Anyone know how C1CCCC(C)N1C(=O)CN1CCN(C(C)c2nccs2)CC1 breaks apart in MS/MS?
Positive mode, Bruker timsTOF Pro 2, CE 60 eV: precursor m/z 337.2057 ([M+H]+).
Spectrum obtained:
mass: 67.042 70.065 82.065 83.061 84.081 94.065 96.081 97.076 98.084 98.096 99.092 110.084 112.022 112.100 112.112 125.108
INTENSITY: 3 11 65 10 9 4 6 26 14 3 3 9 16 11 8 100
Collision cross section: 184.3
